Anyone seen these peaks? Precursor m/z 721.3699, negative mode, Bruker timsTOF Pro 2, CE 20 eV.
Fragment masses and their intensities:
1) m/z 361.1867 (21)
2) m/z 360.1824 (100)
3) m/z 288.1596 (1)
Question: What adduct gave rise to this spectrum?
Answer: [2M-H]-
Question: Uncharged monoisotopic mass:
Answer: 361.1889
Question: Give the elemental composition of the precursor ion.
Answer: C40H53N2O10-
Question: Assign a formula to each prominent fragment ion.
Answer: 360.1824 C20H26NO5-
Question: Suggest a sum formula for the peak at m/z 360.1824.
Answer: C20H26NO5-
Question: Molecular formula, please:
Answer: C20H27NO5
Question: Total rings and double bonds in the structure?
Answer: 8
Question: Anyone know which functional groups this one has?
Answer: carboxylic acid; amide; benzene ring
Question: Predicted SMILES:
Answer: O=C(O)CCN(C(=O)c1cccc(OC2CCCC2)c1)C1CCOCC1
